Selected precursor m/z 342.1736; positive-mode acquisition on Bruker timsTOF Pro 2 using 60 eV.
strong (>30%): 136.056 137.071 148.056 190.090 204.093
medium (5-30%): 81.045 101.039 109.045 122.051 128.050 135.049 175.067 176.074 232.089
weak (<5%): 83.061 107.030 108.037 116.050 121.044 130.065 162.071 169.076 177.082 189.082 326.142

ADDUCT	[M+H]+
NEUTRAL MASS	341.1652
FORMULA	C18H20FN5O
RDBE	11
GROUPS	amide; benzene ring; imidazole; pyrazole; aryl fluoride
SMILES	CCc1c(C(=O)NCc2ccc(-n3ccnc3C)c(F)c2)cnn1C
